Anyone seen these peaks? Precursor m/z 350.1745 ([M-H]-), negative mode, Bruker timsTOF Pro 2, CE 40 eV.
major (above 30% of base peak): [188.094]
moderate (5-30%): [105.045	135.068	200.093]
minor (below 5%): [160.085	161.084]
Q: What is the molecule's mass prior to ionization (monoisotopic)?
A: 351.1808
Q: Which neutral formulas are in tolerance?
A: C17H25F4NO2 (-1.0 ppm), C18H21N7O (+2.9 ppm), C17H25N3O5 (+6.7 ppm); 39 CHNOPSFCl formulas within 10 ppm
Q: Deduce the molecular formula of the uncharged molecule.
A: C18H21N7O
Q: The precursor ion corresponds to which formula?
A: C18H20N7O-
Q: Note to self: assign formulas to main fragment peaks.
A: 200.093 C10H10N5-, 188.094 C9H10N5-, 105.045 C6H5N2-
Q: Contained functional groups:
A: amide; pyridine; pyrazole
Q: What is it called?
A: 3-ethyl-5-[7-(5-ethyl-4H-1,2,4-triazol-3-yl)-2H,4H,5H,6H,7H-pyrazolo[4,3-c]pyridine-5-carbonyl]pyridine
Q: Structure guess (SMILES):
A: CCc1cncc(C(=O)N2Cc3c[nH]nc3C(c3nnc(CC)[nH]3)C2)c1
